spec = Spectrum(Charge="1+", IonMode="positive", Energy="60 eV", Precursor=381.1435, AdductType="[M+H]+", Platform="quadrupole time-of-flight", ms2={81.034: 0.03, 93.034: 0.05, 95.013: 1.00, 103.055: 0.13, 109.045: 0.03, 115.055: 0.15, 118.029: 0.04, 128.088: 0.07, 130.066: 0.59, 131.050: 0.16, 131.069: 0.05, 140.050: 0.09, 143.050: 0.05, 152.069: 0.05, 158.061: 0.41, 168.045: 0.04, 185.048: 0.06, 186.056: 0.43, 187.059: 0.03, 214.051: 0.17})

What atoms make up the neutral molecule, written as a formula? C19H19F3N2O3. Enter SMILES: CC1(C)C(C(F)(F)F)CCN1C(=O)c1cccc(NC(=O)c2ccco2)c1.
